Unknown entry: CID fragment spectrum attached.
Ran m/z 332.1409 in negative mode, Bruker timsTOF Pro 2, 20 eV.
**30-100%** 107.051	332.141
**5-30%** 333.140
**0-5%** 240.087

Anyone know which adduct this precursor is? [M-H]-. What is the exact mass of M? 333.1477. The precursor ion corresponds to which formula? C20H18N3O2-. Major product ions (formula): 107.051 C7H7O-. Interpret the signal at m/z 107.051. C7H7O-. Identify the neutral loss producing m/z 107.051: C13H11N3O. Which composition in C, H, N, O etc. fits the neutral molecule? C20H19N3O2. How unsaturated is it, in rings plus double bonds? 13. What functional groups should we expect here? amide; phenol; aniline nitrogen; benzene ring; pyridine. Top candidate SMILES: O=C(Cc1cccc(O)c1)Nc1ccc(NCc2ccccn2)cc1. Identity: 2-(3-hydroxyphenyl)-N-(4-{[(pyridin-2-yl)methyl]amino}phenyl)acetamide.
